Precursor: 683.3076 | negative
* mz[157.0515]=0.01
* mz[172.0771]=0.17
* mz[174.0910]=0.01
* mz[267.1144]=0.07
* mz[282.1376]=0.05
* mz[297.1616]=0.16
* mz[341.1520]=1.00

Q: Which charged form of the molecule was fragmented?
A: [2M-H]-
Q: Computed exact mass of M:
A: 342.1580
Q: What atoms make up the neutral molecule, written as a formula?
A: C19H22N2O4
Q: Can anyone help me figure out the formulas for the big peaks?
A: 341.1520 C19H21N2O4-; 297.1616 C18H21N2O2-; 267.1144 C16H15N2O2-; 172.0771 C11H10NO-
Q: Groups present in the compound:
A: carboxylic acid; amide; methoxy; benzene ring; pyridine
Q: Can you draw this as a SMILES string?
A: COc1ccc2nc(C)c(C(=O)NC3(C(=O)O)CCCCC3)cc2c1
Q: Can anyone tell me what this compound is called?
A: 1-(6-methoxy-2-methylquinoline-3-amido)cyclohexane-1-carboxylic acid
Q: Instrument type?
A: Bruker timsTOF Pro 2
Q: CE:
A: 20/40/60 eV combined
Q: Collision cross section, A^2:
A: 255.0
